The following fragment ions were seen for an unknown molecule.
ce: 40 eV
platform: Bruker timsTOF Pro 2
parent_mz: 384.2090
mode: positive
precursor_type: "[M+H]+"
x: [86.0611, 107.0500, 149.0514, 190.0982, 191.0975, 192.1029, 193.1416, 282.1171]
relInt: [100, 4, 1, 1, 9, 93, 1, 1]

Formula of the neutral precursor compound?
C22H26FN3O2
SMILES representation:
c1cc(OCC(=O)NCC)ccc1CN1CCN(C2CC2)c2ccc(F)cc21
